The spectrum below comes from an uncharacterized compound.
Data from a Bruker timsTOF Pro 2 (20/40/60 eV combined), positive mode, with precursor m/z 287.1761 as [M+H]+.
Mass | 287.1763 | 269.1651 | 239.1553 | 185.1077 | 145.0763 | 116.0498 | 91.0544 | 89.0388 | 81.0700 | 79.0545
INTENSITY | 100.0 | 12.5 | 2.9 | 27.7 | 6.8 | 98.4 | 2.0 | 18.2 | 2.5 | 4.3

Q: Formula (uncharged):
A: C17H22N2O2
Q: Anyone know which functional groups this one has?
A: alcohol, tertiary amine, nitrile, benzene ring, pyrrolidine
Q: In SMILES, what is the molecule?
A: N#Cc1cccc(CN2CCCC2C2COCCC2O)c1
Q: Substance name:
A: 3-{[2-(4-hydroxyoxan-3-yl)pyrrolidin-1-yl]methyl}benzonitrile
